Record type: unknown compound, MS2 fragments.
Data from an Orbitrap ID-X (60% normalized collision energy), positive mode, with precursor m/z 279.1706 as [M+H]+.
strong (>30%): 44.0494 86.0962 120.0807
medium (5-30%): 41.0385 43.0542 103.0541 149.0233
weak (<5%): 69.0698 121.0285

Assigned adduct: [M+H]+. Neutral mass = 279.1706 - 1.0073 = 278.1633 Da.
Candidates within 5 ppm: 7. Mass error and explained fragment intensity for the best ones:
C15H22N2O3 +1.0 ppm, 100%
C8H22N8OS -1.5 ppm, 71%
C13H24F2N2S +1.8 ppm, 76%
C10H23ClN6O +4.1 ppm, 73%
Fragment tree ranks C15H22N2O3 first (+1.0 ppm, RDBE 6).
Assign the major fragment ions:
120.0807 C8H10N+, loss of C7H13NO3; phenylalanine immonium
103.0541 C8H7+, loss of C7H16N2O3
86.0962 C5H12N+, loss of C10H11NO3; leucine/isoleucine immonium
44.0494 C2H6N+, loss of C13H17NO3
43.0542 C3H7+, loss of C12H16N2O3
41.0385 C3H5+, loss of C12H18N2O3
Confirmed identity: H-leu-phe-oh, C15H22N2O3, CC(C)CC(N)C(=O)NC(Cc1ccccc1)C(=O)O
Likely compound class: Organic acids and derivatives > Carboxylic acids and derivatives > Amino acids, peptides, and analogues
